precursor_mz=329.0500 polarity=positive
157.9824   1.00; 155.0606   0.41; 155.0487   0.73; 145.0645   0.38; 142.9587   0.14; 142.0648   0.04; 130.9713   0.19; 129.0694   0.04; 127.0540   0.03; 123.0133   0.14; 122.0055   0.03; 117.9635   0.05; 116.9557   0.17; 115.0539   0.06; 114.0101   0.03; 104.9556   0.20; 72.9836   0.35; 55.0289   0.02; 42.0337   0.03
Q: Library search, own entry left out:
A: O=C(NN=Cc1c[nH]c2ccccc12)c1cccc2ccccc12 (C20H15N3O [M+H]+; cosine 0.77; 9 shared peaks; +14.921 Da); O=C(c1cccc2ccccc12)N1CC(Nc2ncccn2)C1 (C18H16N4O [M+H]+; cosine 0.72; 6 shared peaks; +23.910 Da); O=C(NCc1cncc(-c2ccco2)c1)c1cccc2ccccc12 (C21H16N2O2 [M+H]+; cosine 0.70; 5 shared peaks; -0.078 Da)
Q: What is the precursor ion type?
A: [M+H]+
Q: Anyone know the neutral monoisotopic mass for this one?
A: 328.0437
Q: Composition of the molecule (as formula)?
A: C17H13ClN2OS
Q: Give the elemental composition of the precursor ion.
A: C17H14ClN2OS+
Q: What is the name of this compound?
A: N'-[1-(5-chloro-2-thienyl)ethylidene]-1-naphthohydrazide
Q: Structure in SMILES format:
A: CC(=NNC(=O)c1cccc2ccccc12)c1ccc(Cl)s1
Q: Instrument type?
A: Orbitrap ID-X
Q: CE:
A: NCE 60%
